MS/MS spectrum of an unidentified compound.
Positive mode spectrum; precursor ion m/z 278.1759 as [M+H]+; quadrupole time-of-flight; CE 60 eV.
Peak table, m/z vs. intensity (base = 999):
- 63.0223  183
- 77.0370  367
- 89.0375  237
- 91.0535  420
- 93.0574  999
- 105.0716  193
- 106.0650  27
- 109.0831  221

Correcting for [M+H]+, the parent compound comes out at 278.1759 - 1.0073 = 277.1686 Da.
Accurate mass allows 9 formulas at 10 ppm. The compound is C16H23NO3 (+3.0 ppm, 6 rings plus double bonds).
So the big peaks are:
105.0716 C8H9+, loss of C8H15NO3
93.0574 C6H7N+, loss of C10H17O3
91.0535 C7H7+, loss of C9H17NO3; benzyl/tropylium
89.0375 C7H5+, loss of C9H19NO3
77.0370 C6H5+, loss of C10H19NO3; phenyl
Conclusion: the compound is CC1CCCC(OCc2cccc(NC(=O)CO)c2)C1, formula C16H23NO3.
